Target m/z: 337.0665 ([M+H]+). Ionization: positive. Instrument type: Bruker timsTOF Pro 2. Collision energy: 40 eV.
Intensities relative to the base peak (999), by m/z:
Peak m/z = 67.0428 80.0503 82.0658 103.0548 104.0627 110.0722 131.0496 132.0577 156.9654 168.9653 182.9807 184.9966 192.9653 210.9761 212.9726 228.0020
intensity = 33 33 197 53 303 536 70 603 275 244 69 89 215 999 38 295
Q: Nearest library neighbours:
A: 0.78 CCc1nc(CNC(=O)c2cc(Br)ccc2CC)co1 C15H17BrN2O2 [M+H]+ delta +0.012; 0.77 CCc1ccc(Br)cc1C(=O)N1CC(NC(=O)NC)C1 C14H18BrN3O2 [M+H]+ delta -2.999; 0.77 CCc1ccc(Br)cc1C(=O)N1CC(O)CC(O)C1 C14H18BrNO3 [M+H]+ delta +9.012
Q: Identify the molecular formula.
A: C14H17BrN4O
Q: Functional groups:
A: amide; benzene ring; aryl bromide
Q: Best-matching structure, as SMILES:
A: CCc1ccc(Br)cc1C(=O)NC(C)(C)c1c[nH]nn1
